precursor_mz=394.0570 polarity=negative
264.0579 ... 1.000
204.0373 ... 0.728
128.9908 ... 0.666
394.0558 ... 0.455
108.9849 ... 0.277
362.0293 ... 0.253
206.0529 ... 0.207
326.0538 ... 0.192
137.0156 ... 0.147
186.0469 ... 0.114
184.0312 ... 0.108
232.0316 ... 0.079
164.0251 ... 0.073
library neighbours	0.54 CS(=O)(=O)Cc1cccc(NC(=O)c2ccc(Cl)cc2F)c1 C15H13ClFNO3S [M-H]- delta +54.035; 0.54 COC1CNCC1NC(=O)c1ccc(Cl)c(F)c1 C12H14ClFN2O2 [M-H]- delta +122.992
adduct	[M-H]-
neutral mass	395.0648
formula	C18H13ClF3N3O2
precursor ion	C18H12ClF3N3O2-
fragments	326.0538 C17H7F3N3O-; 206.0529 C10H6F2N3-; 204.0373 C10H4F2N3-; 128.9908 C6H3ClF-; 108.9849 C6H2Cl-
smiles	COC(=O)C1=C(C)NC(c2ncc(F)cc2F)=NC1c1ccc(F)cc1Cl
name	Bay 41-4109 racemate
instrument	Orbitrap ID-X, MSn scans merged into one pseudo-MS2
collision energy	stepped or merged NCE 20/30/40/60
